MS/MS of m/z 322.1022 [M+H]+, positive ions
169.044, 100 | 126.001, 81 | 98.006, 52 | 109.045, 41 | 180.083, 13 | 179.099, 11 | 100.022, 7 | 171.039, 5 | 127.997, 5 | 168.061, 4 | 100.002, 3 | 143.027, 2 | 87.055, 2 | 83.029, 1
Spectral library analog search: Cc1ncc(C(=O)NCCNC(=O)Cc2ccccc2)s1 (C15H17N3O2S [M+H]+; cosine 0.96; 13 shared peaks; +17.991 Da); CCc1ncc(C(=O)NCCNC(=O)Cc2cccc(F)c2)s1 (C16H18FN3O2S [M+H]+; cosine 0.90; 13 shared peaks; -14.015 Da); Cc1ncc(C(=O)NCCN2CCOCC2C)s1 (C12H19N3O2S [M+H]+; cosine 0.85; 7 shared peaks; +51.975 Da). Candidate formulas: C7H18ClF2N7OS (-0.3 ppm), C15H16FN3O2S (+0.6 ppm), C13H21FNO3PS (-4.5 ppm), C8H13F2N9OS (+5.4 ppm), C8H16F4N5O2P (-8.9 ppm); 61 CHNOPSFCl formulas within 10 ppm. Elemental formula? C15H16FN3O2S. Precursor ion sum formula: C15H17FN3O2S+. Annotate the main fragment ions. 126.001 C5H4NOS+; 109.045 C7H6F+; 98.006 C4H4NS+. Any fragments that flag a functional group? 109.045 = fluorobenzyl. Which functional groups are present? amide, benzene ring, thiazole, aryl fluoride. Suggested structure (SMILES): Cc1ncc(C(=O)NCCNC(=O)Cc2ccc(F)cc2)s1. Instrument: Bruker timsTOF Pro 2. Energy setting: 40 eV. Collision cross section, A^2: 163.7.
